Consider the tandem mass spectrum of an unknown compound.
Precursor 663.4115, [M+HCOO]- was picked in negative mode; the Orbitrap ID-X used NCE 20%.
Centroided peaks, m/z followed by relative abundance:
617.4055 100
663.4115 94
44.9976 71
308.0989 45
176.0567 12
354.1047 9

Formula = C36H58O8
Smiles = CC1OC(OC2CCC3(C)C(CCC4(C)C3C=CC3=C5CC(C)(C)CCC5(CO)C(O)CC34C)C2(C)CO)C(O)C(O)C1O
Name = Prosapogenin D
Main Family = Apiaceae
